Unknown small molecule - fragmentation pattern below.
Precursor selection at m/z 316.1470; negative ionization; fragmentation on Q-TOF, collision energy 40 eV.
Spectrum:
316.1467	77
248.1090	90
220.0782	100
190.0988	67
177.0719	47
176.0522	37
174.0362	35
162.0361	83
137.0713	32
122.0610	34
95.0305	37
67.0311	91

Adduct [M-H]- -> M = 316.1470 + 1.0073 = 317.1543 Da
Candidates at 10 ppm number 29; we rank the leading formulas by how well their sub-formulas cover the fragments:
C17H20FN3O2 +1.0 ppm, 100%
C10H20FN9S -1.1 ppm, 95%
C10H17F2N9O +5.9 ppm, 95%
C20H19N3O +4.6 ppm, 94%
Result: C17H20FN3O2 explains the most MS/MS signal at +1.0 ppm, RDBE 9.
Fragments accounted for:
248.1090 C14H15FNO2-, loss of C3H4N2
220.0782 C12H11FNO2-, loss of C5H8N2
190.0988 C10H12N3O-, loss of C7H7FO
177.0719 C11H10FO-, loss of C6H9N3O
176.0522 C10H7FNO-, loss of C7H12N2O
174.0362 C10H5FNO-, loss of C7H14N2O
162.0361 C9H5FNO-, loss of C8H14N2O
95.0305 C6H4F-, loss of C11H15N3O2
Substructure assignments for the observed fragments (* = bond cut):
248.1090 *C(C)C(=O)NC1(c2ccc(F)cc2)CCOCC1
220.0782 *C(=O)NC1(c2ccc(F)cc2)CCOCC1
177.0719 *C1(c2ccc(F)cc2)CCOCC1
95.0305 *c1ccc(F)cc1
Candidate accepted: CC(C(=O)NC1(c2ccc(F)cc2)CCOCC1)n1cccn1, C17H20FN3O2.
